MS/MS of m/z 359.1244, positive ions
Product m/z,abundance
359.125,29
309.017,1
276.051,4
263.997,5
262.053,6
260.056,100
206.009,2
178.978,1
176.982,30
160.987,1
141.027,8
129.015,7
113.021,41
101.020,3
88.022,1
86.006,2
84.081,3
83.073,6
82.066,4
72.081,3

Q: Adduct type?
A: [M+H]+
Q: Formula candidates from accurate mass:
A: C16H20F2N2O3S (+2.4 ppm), C12H19F4N4O2P (-2.9 ppm), C16H20F6S (-5.2 ppm), C11H23FN4O4S2 (+7.4 ppm), C15H28ClFO2S2 (-8.9 ppm); 101 CHNOPSFCl formulas within 10 ppm
Q: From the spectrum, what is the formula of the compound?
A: C16H20F2N2O3S
Q: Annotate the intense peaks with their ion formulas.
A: 276.051 C11H12F2NO3S+; 260.056 C11H12F2NO2S+; 176.982 C6H3F2O2S+; 113.021 C6H3F2+; 84.081 C5H10N+; 83.073 C5H9N+; 82.066 C5H8N+; 72.081 C4H10N+
Q: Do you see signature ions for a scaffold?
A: 84.081 = tetrahydropyridinium (piperidine type)
Q: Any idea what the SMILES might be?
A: O=C(C1CCCCN1S(=O)(=O)c1cc(F)ccc1F)N1CCCC1
Q: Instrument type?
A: Bruker timsTOF Pro 2
Q: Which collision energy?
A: 20/40/60 eV combined
Q: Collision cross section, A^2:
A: 172.9
